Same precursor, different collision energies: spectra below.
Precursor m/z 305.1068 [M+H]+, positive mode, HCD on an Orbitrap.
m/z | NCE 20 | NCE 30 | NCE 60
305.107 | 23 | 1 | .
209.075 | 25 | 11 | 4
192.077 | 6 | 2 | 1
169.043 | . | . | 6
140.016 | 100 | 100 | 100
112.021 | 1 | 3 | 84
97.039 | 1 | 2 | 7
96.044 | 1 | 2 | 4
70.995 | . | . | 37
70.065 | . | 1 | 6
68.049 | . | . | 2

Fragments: 209.075 C10H13N2OS+, 140.016 C6H6NOS+, 112.021 C5H6NS+
Formula: C14H16N4O2S
Smiles: C1(Oc2cnccn2)CCN(C(=O)c2sc(C)nc2C)C1
